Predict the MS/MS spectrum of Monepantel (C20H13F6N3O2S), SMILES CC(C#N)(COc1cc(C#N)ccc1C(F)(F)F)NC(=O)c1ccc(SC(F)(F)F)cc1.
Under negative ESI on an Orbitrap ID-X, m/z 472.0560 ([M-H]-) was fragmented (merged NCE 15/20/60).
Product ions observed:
118.0099 [3]
138.0161 [7]
146.0049 [7]
166.0110 [15]
186.0169 [100]
